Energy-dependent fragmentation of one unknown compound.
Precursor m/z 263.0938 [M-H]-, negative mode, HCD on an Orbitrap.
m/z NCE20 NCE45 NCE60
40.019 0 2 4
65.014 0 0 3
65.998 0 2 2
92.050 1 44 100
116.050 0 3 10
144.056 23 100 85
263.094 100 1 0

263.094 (C15H11N4O-) is most intense at low collision energy but is overtaken by 92.050 (C6H6N-) at high collision energy.
Formula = C15H12N4O
Smiles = c1ccnc(-c2[nH]ncc2C(=O)Nc2ccccc2)c1
